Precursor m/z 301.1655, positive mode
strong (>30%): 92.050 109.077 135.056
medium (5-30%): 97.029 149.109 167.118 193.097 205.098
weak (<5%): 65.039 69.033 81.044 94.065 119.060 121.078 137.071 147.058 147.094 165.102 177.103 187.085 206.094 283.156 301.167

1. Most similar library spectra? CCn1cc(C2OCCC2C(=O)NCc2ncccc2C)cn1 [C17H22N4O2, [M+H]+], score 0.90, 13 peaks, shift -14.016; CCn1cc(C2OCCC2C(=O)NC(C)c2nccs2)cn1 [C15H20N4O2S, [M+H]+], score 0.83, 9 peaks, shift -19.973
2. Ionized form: [M+H]+
3. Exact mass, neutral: 300.1586
4. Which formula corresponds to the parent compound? C16H20N4O2
5. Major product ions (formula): 205.098 C11H13N2O2+; 193.097 C10H13N2O2+; 167.118 C9H15N2O+; 149.109 C9H13N2+; 135.056 C7H7N2O+; 109.077 C6H9N2+; 97.029 C5H5O2+; 92.050 C6H6N+
6. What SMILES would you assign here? CCn1cc(C2OCCC2C(=O)NCc2ccccn2)cn1
7. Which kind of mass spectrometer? Bruker timsTOF Pro 2
8. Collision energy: 20/40/60 eV combined
9. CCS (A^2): 174.5
